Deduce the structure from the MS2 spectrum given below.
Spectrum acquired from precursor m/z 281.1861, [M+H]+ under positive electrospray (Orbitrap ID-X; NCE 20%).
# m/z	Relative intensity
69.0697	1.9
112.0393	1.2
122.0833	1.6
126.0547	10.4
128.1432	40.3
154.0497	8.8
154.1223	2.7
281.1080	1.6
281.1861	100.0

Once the [M+H]+ adduct is accounted for, M = 281.1861 - 1.0073 = 280.1788 Da.
Of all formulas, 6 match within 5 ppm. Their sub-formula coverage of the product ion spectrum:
C15H24N2O3 +0.5 ppm, 100%
C13H26F2N2S +1.2 ppm, 76%
C8H24N8OS -2.0 ppm, 63%
C9H25N6O2P +4.2 ppm, 67%
Peak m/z 126.0547 is consistent with C6H8NO2+, a subformula of C15H24N2O3 but not of C13H26F2N2S.
Since C15H24N2O3 explains more fragment intensity than any rival, it was chosen (+0.5 ppm, RDBE 5).
Major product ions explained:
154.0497 C7H8NO3+, loss of C8H17N
128.1432 C8H18N+, loss of C7H7NO3
126.0547 C6H8NO2+, loss of C9H17NO
Suggested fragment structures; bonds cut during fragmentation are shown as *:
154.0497 *C(=O)CCc1cc(OC)no1
128.1432 *N1CCCC(CC)CC1
126.0547 *CCc1cc(OC)no1
Verdict: CCC1CCCN(C(=O)CCc2cc(OC)no2)CC1 (formula C15H24N2O3).
